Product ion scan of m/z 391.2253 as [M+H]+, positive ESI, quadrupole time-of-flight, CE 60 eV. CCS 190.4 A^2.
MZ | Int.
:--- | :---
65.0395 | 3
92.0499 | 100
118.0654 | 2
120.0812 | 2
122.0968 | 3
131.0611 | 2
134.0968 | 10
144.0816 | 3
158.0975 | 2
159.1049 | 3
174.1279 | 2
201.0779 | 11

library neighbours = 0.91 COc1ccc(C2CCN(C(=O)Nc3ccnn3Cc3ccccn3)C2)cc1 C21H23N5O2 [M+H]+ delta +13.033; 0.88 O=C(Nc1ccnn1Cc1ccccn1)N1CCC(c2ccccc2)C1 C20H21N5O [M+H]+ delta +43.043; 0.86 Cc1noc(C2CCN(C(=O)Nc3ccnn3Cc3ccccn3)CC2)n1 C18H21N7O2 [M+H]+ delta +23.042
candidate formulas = C14H30F4N6S (-2.2 ppm), C22H26N6O (+3.1 ppm), C12H32F2N8S2 (+5.3 ppm), C16H28F6N4 (-9.7 ppm); 63 CHNOPSFCl formulas within 10 ppm
formula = C22H26N6O
fragments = 201.0779 C10H9N4O+, 134.0968 C9H12N+, 122.0968 C8H12N+, 92.0499 C6H6N+
groups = aniline nitrogen, urea, benzene ring, pyridine, pyrazole
smiles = CCC1CN(C)c2ccccc2CN1C(=O)Nc1ccnn1Cc1ccccn1
